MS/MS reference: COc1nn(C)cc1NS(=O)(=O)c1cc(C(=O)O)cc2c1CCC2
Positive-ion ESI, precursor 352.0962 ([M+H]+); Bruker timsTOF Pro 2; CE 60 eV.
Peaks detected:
69.045 Th, 5; 84.056 Th, 5; 85.040 Th, 6; 86.048 Th, 5; 91.055 Th, 16; 94.041 Th, 36; 95.024 Th, 100; 103.054 Th, 4; 105.069 Th, 4; 109.065 Th, 6; 111.043 Th, 6; 112.051 Th, 10; 115.055 Th, 56; 116.063 Th, 13; 117.070 Th, 5; 125.059 Th, 4; 126.067 Th, 51; 143.049 Th, 4; 209.071 Th, 6; 211.088 Th, 6
Ion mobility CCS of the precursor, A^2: 174.9
